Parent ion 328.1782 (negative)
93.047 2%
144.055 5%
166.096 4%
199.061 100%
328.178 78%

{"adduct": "[M-H]-", "candidate_formulas": "C17H23N5O2 (+0.9 ppm), C12H24ClN9 (+3.5 ppm), C13H29ClFN3O3 (-8.1 ppm), C9H24FN7O5 (+9.7 ppm); 26 CHNOPSFCl formulas within 10 ppm", "formula": "C17H23N5O2", "fragments": "199.061 C10H7N4O-", "smiles": "CCN(CC1CCOC1)C(=O)NCc1ccnc(-n2cccn2)c1", "instrument": "Bruker timsTOF Pro 2", "collision_energy": "20 eV", "ccs": "186.2"}
